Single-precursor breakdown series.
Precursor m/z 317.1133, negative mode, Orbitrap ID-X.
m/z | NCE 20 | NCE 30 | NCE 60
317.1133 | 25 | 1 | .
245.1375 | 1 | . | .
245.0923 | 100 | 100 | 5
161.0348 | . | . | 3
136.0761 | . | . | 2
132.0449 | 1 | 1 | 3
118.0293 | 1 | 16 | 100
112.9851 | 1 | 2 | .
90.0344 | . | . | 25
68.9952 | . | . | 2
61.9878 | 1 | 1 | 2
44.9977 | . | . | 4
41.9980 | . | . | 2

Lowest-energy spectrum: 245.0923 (C13H13N2O3-) on top. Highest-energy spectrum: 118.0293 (C7H4NO-) on top.
Q: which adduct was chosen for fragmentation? [M-H]-
Give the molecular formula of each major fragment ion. 245.0923 C13H13N2O3-, 118.0293 C7H4NO-, 90.0344 C6H4N-
Give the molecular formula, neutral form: C16H18N2O5
Enter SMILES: O=C(O)CCN(C(=O)c1nccc2occc12)C1CCOCC1
